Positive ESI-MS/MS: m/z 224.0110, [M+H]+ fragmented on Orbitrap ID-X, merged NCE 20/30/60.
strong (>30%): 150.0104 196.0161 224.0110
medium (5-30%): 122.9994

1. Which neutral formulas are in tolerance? C10H6ClNO3 (+0.5 ppm), C4H9F3NO2PS (-2.9 ppm), C6H4F3N3OS (+4.5 ppm); 12 CHNOPSFCl formulas within 5 ppm
2. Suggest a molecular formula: C10H6ClNO3
3. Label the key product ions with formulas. 196.0161 C9H7ClNO2+, 150.0104 C8H5ClN+
4. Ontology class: Quinolines and derivatives / Quinoline carboxylic acids
5. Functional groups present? carboxylic acid; benzene ring; pyridine; aryl chloride
6. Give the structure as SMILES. O=C(O)c1cc(=O)c2ccc(Cl)cc2[nH]1
7. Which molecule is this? 7-Chlorokynurenic acid
